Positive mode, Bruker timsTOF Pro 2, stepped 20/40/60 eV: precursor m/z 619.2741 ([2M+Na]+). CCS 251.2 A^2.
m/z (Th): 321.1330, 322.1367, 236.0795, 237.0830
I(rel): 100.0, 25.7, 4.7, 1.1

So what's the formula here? C16H18N4O2
Annotated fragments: 321.1330 C16H18N4NaO2+; 236.0795 C12H11N3NaO+
Which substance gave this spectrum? N-cyclopropyl-3-phenyl-2-[(1H-pyrazol-3-yl)formamido]propanamide
Suggested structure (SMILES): O=C(NC(Cc1ccccc1)C(=O)NC1CC1)c1cc[nH]n1
